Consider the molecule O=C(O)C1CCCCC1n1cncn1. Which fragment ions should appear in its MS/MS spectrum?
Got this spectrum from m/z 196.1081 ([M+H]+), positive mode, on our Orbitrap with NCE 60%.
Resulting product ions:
high (30-100%): 70.040 [C2H4N3+] | mid (5-30%): 79.054 [C6H7+] 81.070 [C6H9+] 86.003 112.039 | low (0-5%): 43.029
